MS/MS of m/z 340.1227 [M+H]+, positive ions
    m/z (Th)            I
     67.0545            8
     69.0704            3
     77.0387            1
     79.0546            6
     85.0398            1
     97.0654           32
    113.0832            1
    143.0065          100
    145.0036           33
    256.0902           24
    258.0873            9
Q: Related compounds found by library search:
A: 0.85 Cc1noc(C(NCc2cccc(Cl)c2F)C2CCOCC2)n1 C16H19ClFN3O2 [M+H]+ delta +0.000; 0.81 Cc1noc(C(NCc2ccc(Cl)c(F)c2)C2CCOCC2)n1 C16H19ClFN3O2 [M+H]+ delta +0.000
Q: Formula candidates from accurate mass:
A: C16H19ClFN3O2 (+1.3 ppm), C13H19F2NO7 (+7.3 ppm), C13H23ClFN3O2S (-8.6 ppm); 62 CHNOPSFCl formulas within 10 ppm
Q: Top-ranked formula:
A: C16H19ClFN3O2
Q: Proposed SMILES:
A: Cc1noc(C(NCc2cc(Cl)ccc2F)C2CCOCC2)n1
Q: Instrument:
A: Bruker timsTOF Pro 2
Q: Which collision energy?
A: 40 eV
Q: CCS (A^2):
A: 175.0
